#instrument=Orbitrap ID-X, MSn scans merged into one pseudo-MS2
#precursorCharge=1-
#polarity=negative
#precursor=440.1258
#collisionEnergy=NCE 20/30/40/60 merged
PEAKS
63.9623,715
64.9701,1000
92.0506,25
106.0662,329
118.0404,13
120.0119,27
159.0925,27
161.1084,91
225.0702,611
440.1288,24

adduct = [M-H]-
neutral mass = 441.1334
formula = C20H22F3N3O3S
groups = amide, aniline nitrogen, sulfonamide, benzene ring, piperazine, trifluoromethyl
smiles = O=C(NCCS(=O)(=O)N1CCN(c2ccccc2)CC1)c1ccccc1C(F)(F)F
